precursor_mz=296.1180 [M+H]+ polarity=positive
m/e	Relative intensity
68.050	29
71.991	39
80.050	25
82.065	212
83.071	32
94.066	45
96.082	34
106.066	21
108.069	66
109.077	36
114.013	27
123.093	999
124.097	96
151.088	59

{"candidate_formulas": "C12H17N5O2S (+1.4 ppm), C9H15F6N3O (-4.1 ppm), C7H18ClN9S (+4.3 ppm); 29 CHNOPSFCl formulas within 10 ppm", "formula": "C12H17N5O2S", "fragments": "151.088 C8H11N2O+, 123.093 C7H11N2+, 108.069 C6H8N2+", "smiles": "COCc1nsc(NC(=O)Cc2c(C)nn(C)c2C)n1", "name": "N-[3-(methoxymethyl)-1,2,4-thiadiazol-5-yl]-2-(1,3,5-trimethyl-1H-pyrazol-4-yl)acetamide", "instrument": "Bruker timsTOF Pro 2", "collision_energy": "60 eV", "ccs": "174.0"}
